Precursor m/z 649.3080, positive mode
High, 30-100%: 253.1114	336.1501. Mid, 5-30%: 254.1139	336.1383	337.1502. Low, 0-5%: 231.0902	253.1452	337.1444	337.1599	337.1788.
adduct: [2M+Na]+
formula: C18H20FN3O
smiles: C(CN(Cc1ccc(F)cc1)C(=O)NC1CC1)c1ccccn1
instrument: Bruker timsTOF Pro 2
collision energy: 60 eV
ccs: 257.0
